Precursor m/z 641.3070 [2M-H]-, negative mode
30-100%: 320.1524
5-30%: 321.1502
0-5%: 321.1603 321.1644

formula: C17H23NO5
fragments: 320.1524 C17H22NO5-
instrument: Bruker timsTOF Pro 2
collision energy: 20 eV
ccs: 243.6
